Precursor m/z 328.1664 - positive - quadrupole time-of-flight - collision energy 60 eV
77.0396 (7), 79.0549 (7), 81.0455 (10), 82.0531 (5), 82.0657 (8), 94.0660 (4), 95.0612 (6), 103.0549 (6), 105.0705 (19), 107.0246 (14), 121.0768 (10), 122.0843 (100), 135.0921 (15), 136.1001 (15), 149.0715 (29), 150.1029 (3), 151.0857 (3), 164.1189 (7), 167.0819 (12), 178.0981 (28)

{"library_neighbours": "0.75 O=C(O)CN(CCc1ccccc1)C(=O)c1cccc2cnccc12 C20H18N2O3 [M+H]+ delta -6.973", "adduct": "[M+H]+", "formula": "C18H21N3O3", "fragments": "178.0981 C9H12N3O+; 164.1189 C9H14N3+; 149.0715 C8H9N2O+; 122.0843 C7H10N2+; 121.0768 C7H9N2+; 107.0246 C5H3N2O+; 105.0705 C8H9+; 81.0455 C4H5N2+", "smiles": "O=C(O)CN(CCc1ccccc1)C(=O)c1cnc2n1CCCC2"}
